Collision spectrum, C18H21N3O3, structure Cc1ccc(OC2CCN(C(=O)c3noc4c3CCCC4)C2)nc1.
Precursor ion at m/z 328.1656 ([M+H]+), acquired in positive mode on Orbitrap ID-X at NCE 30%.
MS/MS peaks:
HIGH [above 30% of base peak]: [328.165 [C18H22N3O3+], 219.113 [C12H15N2O2+], 191.118 [C11H15N2O+], 122.060 [C7H8NO+], 110.060 [C6H8NO+], 70.065 [C4H8N+]]
MID [5-30%]: [178.073 [C9H10N2O2+], 162.091 [C10H12NO+], 150.055 [C8H8NO2+], 96.044 [C5H6NO+]]
